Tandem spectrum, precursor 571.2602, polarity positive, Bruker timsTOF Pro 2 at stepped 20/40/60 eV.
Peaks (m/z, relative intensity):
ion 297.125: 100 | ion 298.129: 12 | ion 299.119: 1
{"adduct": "[2M+Na]+", "neutral_mass": "274.1351", "formula": "C12H22N2O3S", "precursor_ion": "C24H44N4NaO6S2+"}
